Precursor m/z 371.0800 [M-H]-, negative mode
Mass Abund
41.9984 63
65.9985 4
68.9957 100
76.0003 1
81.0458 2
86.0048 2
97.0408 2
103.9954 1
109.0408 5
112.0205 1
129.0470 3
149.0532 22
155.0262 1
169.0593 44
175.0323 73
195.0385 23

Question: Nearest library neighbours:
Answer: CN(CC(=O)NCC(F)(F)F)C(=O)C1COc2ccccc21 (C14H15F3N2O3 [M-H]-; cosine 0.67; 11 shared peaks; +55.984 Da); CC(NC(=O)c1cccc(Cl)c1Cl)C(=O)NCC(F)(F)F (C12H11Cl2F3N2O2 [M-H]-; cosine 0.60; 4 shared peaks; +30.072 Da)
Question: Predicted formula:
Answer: C15H15F3N4O2S
Question: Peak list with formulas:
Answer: 175.0323 C6H5F2N2O2-; 68.9957 CF3-; 41.9984 CNO-
Question: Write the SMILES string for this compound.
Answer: CC(NC(=O)Nc1csnc1-c1ccccc1)C(=O)NCC(F)(F)F
Question: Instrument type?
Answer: Orbitrap ID-X, MSn scans merged into one pseudo-MS2
Question: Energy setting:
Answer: stepped or merged NCE 15/20/40/60
